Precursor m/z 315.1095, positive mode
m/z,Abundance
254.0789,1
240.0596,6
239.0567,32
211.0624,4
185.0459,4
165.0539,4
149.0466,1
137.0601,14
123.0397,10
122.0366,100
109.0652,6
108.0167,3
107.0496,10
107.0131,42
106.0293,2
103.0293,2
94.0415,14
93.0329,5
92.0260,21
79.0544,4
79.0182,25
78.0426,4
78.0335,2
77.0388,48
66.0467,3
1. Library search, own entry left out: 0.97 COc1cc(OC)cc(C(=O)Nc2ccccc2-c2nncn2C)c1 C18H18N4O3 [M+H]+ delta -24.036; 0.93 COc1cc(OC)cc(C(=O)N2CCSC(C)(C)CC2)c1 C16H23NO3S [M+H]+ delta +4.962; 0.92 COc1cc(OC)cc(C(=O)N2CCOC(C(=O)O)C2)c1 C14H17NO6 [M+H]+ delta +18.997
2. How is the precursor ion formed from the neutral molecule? [M+H]+
3. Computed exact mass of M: 314.1015
4. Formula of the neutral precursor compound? C15H14N4O4
5. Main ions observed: 239.0567 C12H7N4O2+; 137.0601 C8H9O2+; 77.0388 C6H5+
6. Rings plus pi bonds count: 11
7. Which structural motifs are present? amide, methoxy, benzene ring, furan
8. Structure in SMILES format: COc1cc(OC)cc(C(=O)Nc2nnc(-c3ccoc3)[nH]2)c1
9. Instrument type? Bruker timsTOF Pro 2
10. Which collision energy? 60 eV
11. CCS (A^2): 177.6
